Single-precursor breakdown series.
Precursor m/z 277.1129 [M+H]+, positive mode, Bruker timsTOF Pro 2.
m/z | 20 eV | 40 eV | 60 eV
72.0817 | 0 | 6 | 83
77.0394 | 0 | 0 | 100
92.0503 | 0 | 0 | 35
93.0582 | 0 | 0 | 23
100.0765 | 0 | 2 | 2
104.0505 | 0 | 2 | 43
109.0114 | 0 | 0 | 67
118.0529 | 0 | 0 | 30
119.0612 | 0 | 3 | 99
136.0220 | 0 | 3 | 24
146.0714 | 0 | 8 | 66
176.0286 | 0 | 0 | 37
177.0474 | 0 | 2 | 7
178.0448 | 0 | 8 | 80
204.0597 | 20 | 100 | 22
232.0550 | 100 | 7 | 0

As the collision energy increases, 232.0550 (C11H10N3OS+) gives way to 77.0394 (C6H5+) as the dominant ion.
{"fragments": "232.0550 C11H10N3OS+, 204.0597 C10H10N3S+, 178.0448 C8H8N3S+, 176.0286 C8H6N3S+, 146.0714 C8H8N3+, 77.0394 C6H5+, 72.0817 C4H10N+", "formula": "C13H16N4OS", "smiles": "CC(Sc1ncn(-c2ccccc2)n1)C(=O)N(C)C", "name": "N,N-dimethyl-2-[(1-phenyl-1H-1,2,4-triazol-3-yl)sulfanyl]propanamide"}
